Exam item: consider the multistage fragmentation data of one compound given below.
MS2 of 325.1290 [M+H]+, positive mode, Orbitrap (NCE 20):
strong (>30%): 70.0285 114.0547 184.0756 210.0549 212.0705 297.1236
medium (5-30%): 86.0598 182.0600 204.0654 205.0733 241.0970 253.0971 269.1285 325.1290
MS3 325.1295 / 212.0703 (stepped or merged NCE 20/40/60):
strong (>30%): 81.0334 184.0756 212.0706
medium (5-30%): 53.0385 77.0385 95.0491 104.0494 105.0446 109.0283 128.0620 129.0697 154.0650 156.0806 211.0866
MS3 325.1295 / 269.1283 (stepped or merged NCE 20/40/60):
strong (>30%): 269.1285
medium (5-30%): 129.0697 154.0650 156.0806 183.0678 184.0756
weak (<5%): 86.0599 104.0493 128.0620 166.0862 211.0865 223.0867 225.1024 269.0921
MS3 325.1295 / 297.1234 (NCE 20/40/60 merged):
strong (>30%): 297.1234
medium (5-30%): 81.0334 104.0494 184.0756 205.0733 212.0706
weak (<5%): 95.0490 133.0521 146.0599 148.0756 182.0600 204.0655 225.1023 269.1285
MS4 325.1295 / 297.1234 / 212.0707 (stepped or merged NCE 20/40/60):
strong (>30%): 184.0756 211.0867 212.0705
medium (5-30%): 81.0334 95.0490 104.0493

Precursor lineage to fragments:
C17H17N4O3+, minus CN2O gives C16H17N2O2+
C17H17N4O3+, minus N2 gives C17H17N2O3+
{"formula": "C17H16N4O3", "smiles": "O=C(c1nnn(-c2ccccc2)c1-c1ccco1)N1CCOCC1"}
